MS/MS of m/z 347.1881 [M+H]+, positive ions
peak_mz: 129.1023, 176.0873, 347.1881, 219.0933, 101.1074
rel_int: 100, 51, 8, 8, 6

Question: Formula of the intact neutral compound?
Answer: C18H23FN4O2
Question: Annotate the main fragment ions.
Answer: 219.0933 C12H12FN2O+, 176.0873 C11H11FN+, 129.1023 C6H13N2O+
Question: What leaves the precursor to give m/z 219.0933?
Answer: C6H12N2O
Question: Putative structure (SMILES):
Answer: CC1CN(C(=O)NCCc2cn(C)c3cc(F)ccc23)CC(=O)N1C
Question: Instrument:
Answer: Orbitrap ID-X
Question: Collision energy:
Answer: 15% (normalized)
